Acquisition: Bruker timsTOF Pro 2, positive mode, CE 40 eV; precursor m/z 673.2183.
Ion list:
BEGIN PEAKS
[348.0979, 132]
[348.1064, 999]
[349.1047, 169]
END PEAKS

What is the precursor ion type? [2M+Na]+. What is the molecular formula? C14H14F3N5O. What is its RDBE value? 9.
